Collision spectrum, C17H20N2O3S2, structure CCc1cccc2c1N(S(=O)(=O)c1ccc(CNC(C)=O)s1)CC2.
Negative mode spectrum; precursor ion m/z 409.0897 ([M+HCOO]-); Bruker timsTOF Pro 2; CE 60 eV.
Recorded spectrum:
63.962 80
64.973 29
81.988 170
110.006 154
111.015 143
112.009 24
144.081 498
145.949 61
146.097 999
152.019 23
154.033 25
192.083 31
CCS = 187.4
